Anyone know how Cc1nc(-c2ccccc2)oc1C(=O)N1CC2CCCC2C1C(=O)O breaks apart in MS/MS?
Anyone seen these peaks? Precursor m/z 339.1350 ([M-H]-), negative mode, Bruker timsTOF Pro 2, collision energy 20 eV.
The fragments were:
339.134=999 | 158.061=941 | 295.145=716 | 117.035=114 | 136.077=54 | 186.055=45
CCS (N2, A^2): 185.2
